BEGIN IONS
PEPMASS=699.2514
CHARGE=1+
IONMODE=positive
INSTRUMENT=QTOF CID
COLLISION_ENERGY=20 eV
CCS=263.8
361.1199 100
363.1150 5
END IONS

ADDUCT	[2M+Na]+
FORMULA	C16H22N2O4S
